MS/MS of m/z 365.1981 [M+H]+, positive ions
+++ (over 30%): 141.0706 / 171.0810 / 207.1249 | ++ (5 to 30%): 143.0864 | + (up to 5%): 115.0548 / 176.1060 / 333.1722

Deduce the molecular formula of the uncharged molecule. C21H24N4O2
What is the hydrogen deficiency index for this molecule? 12
Compound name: [1-(6-{[(2-methoxynaphthalen-1-yl)methyl]amino}pyrimidin-4-yl)pyrrolidin-2-yl]methanol
Tentative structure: COc1ccc2ccccc2c1CNc1cc(N2CCCC2CO)ncn1
MS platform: Bruker timsTOF Pro 2
Which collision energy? 40 eV
Collision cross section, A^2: 191.0
